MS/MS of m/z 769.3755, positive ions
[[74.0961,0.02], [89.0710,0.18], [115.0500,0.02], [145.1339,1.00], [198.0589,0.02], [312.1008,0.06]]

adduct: [2M+H]+
formula: C17H28N4O4S
fragments: 312.1008 C13H18N3O4S+, 145.1339 C7H17N2O+, 89.0710 C3H9N2O+
smiles: CNS(=O)(=O)Cc1ccc(CNC(=O)N(C)CC(=O)NC(C)(C)C)cc1
instrument: Bruker timsTOF Pro 2
collision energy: 60 eV
ccs: 273.0
